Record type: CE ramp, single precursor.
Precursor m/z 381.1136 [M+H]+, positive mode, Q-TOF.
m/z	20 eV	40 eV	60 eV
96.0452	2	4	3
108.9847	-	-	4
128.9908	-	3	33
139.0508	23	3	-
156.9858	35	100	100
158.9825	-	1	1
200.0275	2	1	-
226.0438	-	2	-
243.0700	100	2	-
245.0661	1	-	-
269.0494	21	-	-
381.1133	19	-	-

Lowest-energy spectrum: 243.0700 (C11H13ClFN2O+) on top. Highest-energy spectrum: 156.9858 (C7H3ClFO+) on top.
Identify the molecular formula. C17H18ClFN4O3. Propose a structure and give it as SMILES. c1(F)ccc(C(=O)N2CCN(C(=O)NCc3cc(C)on3)CC2)c(Cl)c1.
